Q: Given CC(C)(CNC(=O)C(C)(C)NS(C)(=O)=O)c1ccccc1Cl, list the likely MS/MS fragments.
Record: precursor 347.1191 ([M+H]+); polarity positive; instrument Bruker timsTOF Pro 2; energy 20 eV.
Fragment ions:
DOMINANT [over 30%]: 136.044 [C4H10NO2S+]; 184.090 [C10H15ClN+]; 224.121 [C13H19ClN+]; 347.121 [C15H24ClN2O3S+]
INTERMEDIATE [5 to 30%]: 125.016 [C7H6Cl+]; 167.063; 252.116 [C14H19ClNO+]
MINOR [up to 5%]: 235.112 [C9H19N2O3S+]; 269.141 [C14H22ClN2O+]
Ion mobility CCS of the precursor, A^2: 174.6
